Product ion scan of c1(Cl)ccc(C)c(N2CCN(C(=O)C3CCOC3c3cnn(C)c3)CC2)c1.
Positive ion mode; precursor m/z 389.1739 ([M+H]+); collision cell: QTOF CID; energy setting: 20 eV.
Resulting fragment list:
135.092   31 (C8H11N2+), 179.082   68 (C9H11N2O2+),
181.098   100 (C9H13N2O2+), 208.077   22,
209.084   316 (C11H14ClN2+), 211.100   48 (C11H16ClN2+),
237.079   999 (C12H14ClN2O+), 307.121   615 (C16H20ClN2O2+),
371.163   22 (C20H24ClN4O+), 389.175   213 (C20H26ClN4O2+)
CCS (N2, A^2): 195.6
